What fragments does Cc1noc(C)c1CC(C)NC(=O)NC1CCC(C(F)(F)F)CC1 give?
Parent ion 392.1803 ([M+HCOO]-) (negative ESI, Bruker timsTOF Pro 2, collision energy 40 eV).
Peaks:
mz: 348.1326 326.1687 213.0679 209.0917 209.0850 189.0847 179.0823 171.0701 169.0791 153.1010 129.0153
I: 5 18 11 11 5 100 6 10 44 12 20
annotation: - [C16H22F2N3O2-] - [C8H12F3N2O-] - [C8H11F2N2O-] [C9H11N2O2-] - - - -
Collision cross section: 191.2
